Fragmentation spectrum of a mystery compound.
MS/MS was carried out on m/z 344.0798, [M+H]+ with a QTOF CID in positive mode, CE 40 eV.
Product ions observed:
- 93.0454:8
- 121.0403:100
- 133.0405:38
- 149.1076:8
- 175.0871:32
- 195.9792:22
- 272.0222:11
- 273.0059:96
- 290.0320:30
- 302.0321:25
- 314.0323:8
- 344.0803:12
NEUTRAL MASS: 343.0715
PRECURSOR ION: C13H13F3N5OS+
FRAGMENTS: 302.0321 C10H7F3N5OS+, 290.0320 C9H7F3N5OS+, 273.0059 C9H4F3N4OS+, 272.0222 C9H5F3N5S+, 195.9792 C4HF3N3OS+, 175.0871 C10H11N2O+, 133.0405 C7H5N2O+, 121.0403 C6H5N2O+
FORMULA: C13H12F3N5OS
RDBE: 9
GROUPS: amide; aniline nitrogen; pyridine; trifluoromethyl
SMILES: O=C(Nc1nnc(C(F)(F)F)s1)c1ccc(NCC2CC2)nc1
NAME: 6-[(cyclopropylmethyl)amino]-N-[5-(trifluoromethyl)-1,3,4-thiadiazol-2-yl]pyridine-3-carboxamide
